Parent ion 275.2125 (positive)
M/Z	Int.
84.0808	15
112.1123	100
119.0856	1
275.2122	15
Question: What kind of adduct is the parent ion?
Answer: [M+H]+
Question: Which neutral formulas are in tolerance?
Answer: C14H27FN2O2 (-1.6 ppm), C17H26N2O (+2.6 ppm), C15H31O2P (-3.4 ppm), C16H31ClO (-4.1 ppm); 6 CHNOPSFCl formulas within 10 ppm
Question: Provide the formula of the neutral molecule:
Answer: C17H26N2O
Question: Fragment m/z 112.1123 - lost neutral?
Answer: C10H13NO
Question: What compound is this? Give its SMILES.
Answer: CCc1ccccc1CNC(=O)C1CCCCN1CC
Question: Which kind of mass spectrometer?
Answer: Bruker timsTOF Pro 2
Question: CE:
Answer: stepped 20/40/60 eV
Question: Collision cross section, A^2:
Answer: 170.9
